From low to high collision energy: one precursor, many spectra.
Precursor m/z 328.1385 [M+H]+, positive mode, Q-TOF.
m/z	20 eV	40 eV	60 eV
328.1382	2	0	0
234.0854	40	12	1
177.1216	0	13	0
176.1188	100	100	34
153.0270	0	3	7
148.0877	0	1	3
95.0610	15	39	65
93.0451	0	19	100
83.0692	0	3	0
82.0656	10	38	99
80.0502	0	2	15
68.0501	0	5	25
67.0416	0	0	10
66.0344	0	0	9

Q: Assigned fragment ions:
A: 234.0854 C9H11F3N3O+, 93.0451 C5H5N2+, 82.0656 C5H8N+, 68.0501 C4H6N+
Q: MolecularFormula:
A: C14H16F3N5O
Q: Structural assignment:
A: FC(F)(F)Cc1nnc(C2CCCCN2Cc2cncnc2)o1
